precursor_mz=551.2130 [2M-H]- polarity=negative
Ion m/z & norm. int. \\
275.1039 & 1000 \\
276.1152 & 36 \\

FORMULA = C14H16N2O4
SMILES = CC(C)(C)c1noc(=O)n1Cc1cccc(C(=O)O)c1
INSTRUMENT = Bruker timsTOF Pro 2
COLLISION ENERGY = 20 eV
CCS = 230.6
